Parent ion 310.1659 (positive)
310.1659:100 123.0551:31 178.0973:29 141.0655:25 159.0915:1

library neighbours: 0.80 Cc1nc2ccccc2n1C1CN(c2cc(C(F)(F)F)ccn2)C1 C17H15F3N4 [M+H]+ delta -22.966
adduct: [M+H]+
formula: C17H19N5O
rdbe: 11
smiles: Cc1cc(C(=O)N2CC(n3c(C)nc4ccccc43)C2)nn1C
instrument: Orbitrap ID-X
collision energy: NCE 20
